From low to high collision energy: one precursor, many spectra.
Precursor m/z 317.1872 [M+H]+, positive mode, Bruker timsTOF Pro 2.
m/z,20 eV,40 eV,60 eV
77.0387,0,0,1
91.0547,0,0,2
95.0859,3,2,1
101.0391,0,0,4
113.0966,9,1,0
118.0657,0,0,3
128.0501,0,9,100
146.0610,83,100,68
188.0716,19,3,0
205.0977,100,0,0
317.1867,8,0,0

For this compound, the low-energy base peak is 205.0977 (C11H13N2O2+) and the high-energy base peak is 128.0501 (C9H6N+).
Give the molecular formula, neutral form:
C18H24N2O3
What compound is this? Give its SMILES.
CCC1(NC(=O)CC2CC(=O)Nc3ccccc32)CCOCC1
